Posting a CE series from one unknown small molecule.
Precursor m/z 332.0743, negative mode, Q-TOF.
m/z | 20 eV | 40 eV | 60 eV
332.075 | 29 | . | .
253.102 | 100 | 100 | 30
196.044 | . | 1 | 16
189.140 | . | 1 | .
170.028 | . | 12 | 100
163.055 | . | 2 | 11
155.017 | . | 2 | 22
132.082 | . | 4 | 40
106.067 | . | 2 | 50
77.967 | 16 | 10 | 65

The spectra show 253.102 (C12H17N2O2S-) as the strongest signal at low energy, with 170.028 (C7H8NO2S-) taking its place at high energy.
1. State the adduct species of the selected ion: [M-H]-
2. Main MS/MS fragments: 253.102 C12H17N2O2S-, 196.044 C9H10NO2S-, 170.028 C7H8NO2S-, 163.055 C5H11N2O2S-, 155.017 C7H7O2S-, 77.967 NO2S-
3. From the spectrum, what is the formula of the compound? C12H19N3O4S2
4. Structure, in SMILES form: Cc1ccc(S(=O)(=O)NC2CCN(S(N)(=O)=O)CC2)cc1
